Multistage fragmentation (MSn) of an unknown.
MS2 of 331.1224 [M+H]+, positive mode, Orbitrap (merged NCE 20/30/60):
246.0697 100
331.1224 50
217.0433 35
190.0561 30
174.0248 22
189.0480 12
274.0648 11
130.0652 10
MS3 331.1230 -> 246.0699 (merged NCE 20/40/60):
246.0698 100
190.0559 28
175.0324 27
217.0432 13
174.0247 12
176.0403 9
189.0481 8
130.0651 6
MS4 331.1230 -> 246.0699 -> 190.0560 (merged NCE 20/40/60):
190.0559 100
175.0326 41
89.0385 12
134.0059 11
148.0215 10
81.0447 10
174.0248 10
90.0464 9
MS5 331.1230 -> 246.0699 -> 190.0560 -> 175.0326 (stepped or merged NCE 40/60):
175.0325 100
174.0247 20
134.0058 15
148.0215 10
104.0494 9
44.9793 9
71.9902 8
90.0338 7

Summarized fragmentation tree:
C16H19N4O2S+ -(C4H7NO)-> C12H12N3OS+ -(C2H2NO)-> C10H10N2S+ -(CH3)-> C9H7N2S+
Question: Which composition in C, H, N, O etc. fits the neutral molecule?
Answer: C16H18N4O2S
Question: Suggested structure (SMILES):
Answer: C=CCNC(=O)CNC(=O)c1cccc(-n2ccnc2SC)c1
